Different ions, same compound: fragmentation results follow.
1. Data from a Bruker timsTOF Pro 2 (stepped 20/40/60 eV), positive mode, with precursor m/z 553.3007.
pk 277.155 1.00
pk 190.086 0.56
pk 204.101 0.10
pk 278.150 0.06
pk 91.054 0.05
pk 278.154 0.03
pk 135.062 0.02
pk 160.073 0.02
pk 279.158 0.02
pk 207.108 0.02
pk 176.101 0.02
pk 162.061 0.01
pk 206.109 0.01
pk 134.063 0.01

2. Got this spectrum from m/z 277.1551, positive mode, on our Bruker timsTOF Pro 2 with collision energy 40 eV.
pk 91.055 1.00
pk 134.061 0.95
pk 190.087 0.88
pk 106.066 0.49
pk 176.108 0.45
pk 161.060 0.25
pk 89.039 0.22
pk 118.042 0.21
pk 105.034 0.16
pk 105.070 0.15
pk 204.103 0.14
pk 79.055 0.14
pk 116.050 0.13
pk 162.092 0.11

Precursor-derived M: 276.1467 from 553.3007 as [2M+H]+, 276.1478 from 277.1551 as [M+H]+.
Write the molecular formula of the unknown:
C15H20N2O3
Product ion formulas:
from the [M+H]+ precursor, 190.087 C11H12NO2+; 176.108 C11H14NO+; 134.061 C8H8NO+; 106.066 C7H8N+; 91.055 C7H7+
Structure, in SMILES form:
CCC(=O)NCc1ccc(C(=O)N2CCOCC2)cc1
